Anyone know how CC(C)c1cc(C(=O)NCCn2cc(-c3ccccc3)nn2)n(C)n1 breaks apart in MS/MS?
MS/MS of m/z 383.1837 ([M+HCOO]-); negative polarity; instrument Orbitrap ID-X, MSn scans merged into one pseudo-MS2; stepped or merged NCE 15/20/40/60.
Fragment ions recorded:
STRONG, above 30% of base peak: 337.178, 144.057, 117.046 | MEDIUM, 5-30%: 116.050, 89.040, 41.014 | WEAK, below 5%: 44.998
